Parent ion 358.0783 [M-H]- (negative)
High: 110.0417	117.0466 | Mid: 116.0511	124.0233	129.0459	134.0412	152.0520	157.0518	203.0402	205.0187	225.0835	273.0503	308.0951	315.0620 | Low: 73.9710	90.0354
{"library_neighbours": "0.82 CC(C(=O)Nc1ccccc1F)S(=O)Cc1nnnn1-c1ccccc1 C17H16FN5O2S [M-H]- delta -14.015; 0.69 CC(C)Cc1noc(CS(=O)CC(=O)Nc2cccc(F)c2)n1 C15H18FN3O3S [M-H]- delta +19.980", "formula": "C16H14FN5O2S", "precursor_ion": "C16H13FN5O2S-", "smiles": "O=C(CS(=O)Cc1nnnn1-c1ccccc1)Nc1cccc(F)c1", "instrument": "Bruker timsTOF Pro 2", "collision_energy": "stepped 20/40/60 eV", "ccs": "174.4"}
